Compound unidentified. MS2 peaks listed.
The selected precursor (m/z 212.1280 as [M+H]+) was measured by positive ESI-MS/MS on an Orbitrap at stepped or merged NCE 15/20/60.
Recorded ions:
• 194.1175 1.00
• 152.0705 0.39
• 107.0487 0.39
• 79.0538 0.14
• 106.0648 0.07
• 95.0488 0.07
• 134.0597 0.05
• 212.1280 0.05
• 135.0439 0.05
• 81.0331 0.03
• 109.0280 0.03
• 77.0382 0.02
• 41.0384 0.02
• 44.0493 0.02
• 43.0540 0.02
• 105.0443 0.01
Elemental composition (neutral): C11H17NO3. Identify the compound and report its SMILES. CC(C)NCC(O)c1ccc(O)c(O)c1. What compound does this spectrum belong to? Isoproterenol.
